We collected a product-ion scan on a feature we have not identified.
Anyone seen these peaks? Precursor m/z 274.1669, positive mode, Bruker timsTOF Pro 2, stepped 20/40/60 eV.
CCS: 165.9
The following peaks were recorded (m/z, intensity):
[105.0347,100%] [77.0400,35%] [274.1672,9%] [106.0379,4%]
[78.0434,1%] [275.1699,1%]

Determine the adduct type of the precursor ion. [M+H]+
Neutral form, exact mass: 273.1590
Precursor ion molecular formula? C14H20N5O+
Label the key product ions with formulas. 105.0347 C7H5O+, 77.0400 C6H5+
Q: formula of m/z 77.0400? C6H5+
Give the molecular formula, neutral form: C14H19N5O
What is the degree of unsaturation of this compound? 8
Which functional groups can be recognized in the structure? amide, benzene ring
Annotated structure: CC(C)Cn1nnc(CN(C)C(=O)c2ccccc2)n1
Compound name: N-methyl-N-{[2-(2-methylpropyl)-2H-1,2,3,4-tetrazol-5-yl]methyl}benzamide
